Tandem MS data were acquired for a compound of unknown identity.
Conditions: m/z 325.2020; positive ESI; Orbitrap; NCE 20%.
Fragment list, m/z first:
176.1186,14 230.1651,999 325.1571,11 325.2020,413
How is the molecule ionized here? [M+H]+. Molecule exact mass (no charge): 324.1950. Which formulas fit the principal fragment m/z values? 230.1651 C14H20N3+. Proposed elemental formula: C19H24N4O. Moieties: pyridine; piperidine; pyrimidine. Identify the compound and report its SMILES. Cc1nc2c(c(N3CCCC(COc4ccncc4)C3)n1)CCC2.
